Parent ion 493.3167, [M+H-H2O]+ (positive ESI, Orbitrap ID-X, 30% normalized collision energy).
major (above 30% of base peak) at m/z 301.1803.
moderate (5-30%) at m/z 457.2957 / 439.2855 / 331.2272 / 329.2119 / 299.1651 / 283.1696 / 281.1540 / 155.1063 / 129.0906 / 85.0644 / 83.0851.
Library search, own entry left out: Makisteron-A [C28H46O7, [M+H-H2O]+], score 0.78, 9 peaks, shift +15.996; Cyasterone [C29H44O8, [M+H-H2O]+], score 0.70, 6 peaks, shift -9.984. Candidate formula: C28H46O8. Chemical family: Bile acids, alcohols and derivatives. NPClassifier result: Terpenoids; Steroids; Ecdysteroids. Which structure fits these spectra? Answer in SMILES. CC(CC(O)C(C)(O)C1CCC2(O)C3=CC(=O)C4CC(O)C(O)CC4(C)C3CCC12C)C(C)(O)CO.
